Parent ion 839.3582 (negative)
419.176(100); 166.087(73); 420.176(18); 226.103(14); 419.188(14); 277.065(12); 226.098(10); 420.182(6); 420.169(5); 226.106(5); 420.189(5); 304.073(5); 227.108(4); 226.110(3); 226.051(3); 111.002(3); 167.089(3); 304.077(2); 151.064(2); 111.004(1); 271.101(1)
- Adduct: [2M-H]-
- Neutral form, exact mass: 420.1831
- Which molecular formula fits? C20H28N4O4S
- What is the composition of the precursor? C40H55N8O8S2-
- Translate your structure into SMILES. CCc1[nH]c(C(=O)Nc2nc(CN3CC(C)OC(C)C3)cs2)c(C)c1C(=O)OC
- Instrument: Bruker timsTOF Pro 2
- Which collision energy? 60 eV
- Collision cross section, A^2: 287.3
